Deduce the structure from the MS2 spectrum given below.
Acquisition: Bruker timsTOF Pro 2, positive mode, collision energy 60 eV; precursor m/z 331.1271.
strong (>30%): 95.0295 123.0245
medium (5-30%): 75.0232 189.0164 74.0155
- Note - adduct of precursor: [M+H]+
- What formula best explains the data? C15H17F3N2O3
- Output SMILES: FC(F)(F)Oc1ccccc1C(=O)N1CC2OCCN(C)C2C1
